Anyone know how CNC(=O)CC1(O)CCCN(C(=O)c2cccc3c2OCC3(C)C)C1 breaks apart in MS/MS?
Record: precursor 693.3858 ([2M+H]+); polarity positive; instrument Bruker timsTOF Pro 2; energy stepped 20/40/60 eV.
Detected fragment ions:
large [above 30% of base peak] at m/z 175.0771; 347.1978.
medium [5-30%] at m/z 155.1170; 175.0722.
small [below 5%] at m/z 126.0928.
